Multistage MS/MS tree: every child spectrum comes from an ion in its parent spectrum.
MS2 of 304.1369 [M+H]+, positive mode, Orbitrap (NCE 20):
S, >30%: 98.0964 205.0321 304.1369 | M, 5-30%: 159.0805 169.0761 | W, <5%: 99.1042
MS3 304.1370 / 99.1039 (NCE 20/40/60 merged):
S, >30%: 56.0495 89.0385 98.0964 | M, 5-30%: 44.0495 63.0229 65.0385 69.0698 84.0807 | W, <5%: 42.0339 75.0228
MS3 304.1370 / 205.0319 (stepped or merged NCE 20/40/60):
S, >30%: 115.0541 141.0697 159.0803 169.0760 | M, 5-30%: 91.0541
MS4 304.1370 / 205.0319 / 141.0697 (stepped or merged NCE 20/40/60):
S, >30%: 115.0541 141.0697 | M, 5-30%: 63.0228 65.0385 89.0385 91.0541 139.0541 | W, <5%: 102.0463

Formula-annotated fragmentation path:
C17H22NO2S+, minus C11H9O2S gives C6H13N+
C17H22NO2S+, minus C6H13N gives C11H9O2S+, minus O2S gives C11H9+
Which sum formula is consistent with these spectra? C17H21NO2S. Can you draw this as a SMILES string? Cc1ccc2cc(S(=O)(=O)N3CCC(C)CC3)ccc2c1.
